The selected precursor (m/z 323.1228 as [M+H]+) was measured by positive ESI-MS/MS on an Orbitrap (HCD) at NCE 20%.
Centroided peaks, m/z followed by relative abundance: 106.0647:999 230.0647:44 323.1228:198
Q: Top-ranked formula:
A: C14H13F3N6
Q: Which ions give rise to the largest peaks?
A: 230.0647 C8H7F3N5+, 106.0647 C7H8N+
Q: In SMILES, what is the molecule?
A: CN(CCc1ccncc1)c1ccc2nnc(C(F)(F)F)n2n1
